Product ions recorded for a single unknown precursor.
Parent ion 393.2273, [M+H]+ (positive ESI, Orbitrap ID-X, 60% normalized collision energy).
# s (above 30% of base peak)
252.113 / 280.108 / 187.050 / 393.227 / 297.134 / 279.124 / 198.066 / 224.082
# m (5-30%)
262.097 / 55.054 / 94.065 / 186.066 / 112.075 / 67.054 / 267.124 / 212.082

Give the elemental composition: C23H28N4O2. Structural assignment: C1C(C(=O)NC2CCCCCC2)CCCN1c1ncnc2c1oc1ccccc12.
